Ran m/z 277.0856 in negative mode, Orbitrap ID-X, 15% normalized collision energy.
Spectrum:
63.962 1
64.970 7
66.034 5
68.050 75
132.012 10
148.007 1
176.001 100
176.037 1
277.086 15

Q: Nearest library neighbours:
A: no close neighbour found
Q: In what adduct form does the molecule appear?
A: [M-H]-
Q: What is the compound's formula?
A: C10H18N2O5S
Q: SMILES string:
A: C=CCC(NS(=O)(=O)N1CCOC(C)C1)C(=O)O
